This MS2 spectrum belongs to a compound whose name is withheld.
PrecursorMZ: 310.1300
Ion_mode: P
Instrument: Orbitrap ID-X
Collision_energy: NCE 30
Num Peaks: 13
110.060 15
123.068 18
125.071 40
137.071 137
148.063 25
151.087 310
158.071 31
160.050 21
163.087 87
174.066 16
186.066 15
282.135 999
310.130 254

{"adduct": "[M+H]+", "neutral_mass": "309.1226", "precursor_ion": "C16H16N5O2+", "fragments": "282.135 C15H16N5O+, 151.087 C8H11N2O+, 137.071 C7H9N2O+", "neutral_losses": "CO (carbon monoxide) to 282.135", "formula": "C16H15N5O2", "rdbe": "12", "groups": "lactam; methoxy; aniline nitrogen; nitrile; pyridine; piperazine", "smiles": "COc1cc(N2CCN(c3ccc(C#N)cn3)CC2=O)ccn1"}
